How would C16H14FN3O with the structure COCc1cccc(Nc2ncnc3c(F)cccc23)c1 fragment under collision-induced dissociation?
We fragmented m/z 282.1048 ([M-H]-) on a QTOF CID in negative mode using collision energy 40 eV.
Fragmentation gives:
120.0250 22
142.0412 33
162.0474 53
232.0887 51
249.0709 136
250.0801 367
251.0867 999
266.0731 59
282.1060 200
